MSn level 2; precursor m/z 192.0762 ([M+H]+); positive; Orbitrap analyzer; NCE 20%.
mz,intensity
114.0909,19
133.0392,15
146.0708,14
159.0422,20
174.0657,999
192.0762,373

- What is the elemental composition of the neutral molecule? C9H9N3O2
- In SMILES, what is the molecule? n1cc(-c2c[nH]cc2C(=O)O)cn1C
